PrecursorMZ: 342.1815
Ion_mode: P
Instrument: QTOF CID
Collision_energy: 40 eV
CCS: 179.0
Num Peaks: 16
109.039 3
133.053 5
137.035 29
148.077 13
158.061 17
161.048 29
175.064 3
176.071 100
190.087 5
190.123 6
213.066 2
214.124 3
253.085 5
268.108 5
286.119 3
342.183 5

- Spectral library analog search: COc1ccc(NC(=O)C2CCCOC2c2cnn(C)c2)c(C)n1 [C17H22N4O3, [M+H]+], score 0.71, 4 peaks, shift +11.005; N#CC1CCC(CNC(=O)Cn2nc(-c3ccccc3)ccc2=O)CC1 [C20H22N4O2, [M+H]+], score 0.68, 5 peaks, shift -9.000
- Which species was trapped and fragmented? [M+H]+
- Suggest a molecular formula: C19H23N3O3
- Write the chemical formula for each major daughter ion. 176.071 C10H10NO2+, 158.061 C10H8NO+, 137.035 C6H5N2O2+
- Present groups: amide; methoxy; benzene ring
- Annotated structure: COc1cccc2c1N(C(=O)c1ccc(=O)n(C)n1)C(C)(C)CC2C
